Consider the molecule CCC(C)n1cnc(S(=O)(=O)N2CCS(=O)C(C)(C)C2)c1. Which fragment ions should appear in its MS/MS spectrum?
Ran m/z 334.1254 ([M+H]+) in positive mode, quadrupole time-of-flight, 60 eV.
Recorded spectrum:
70.0663:5 77.0065:11 82.0533:5 82.0659:6 84.0818:100 87.0023:26 114.9967:27 130.9918:38
Ion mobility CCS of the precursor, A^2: 174.0
